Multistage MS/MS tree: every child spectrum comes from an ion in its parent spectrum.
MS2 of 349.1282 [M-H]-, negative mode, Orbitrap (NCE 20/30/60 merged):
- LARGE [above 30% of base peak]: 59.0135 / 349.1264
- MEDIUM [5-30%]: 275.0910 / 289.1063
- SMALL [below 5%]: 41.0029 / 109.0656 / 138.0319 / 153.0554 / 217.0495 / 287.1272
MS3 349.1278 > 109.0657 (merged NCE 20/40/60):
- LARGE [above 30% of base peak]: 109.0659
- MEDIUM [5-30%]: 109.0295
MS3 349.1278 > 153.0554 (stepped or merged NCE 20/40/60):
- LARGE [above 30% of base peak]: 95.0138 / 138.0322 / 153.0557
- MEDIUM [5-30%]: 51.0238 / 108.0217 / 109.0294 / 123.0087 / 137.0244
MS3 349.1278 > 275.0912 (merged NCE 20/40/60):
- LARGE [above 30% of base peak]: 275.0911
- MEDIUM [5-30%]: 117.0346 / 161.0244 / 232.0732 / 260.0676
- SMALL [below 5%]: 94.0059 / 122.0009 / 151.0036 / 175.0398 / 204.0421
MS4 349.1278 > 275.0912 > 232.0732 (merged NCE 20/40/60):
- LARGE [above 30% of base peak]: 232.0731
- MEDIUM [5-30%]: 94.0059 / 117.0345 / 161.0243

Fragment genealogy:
C18H21O7- -(C11H12O6)-> C7H9O-
C18H21O7- -(C3H6O2)-> C15H15O5- -(C2H3O)-> C13H12O4-
Question: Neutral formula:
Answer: C18H22O7
Question: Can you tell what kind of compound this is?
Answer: Organoheterocyclic compounds > Benzopyrans > 1-benzopyrans
Question: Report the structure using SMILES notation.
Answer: C(O)(CCCCC(=O)O)Cc1cc(=O)c2c(OC)cc(OC)cc2o1
Question: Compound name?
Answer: 7-(5,7-Dimethoxy-4-oxochromen-2-yl)-6-hydroxyheptanoic acid
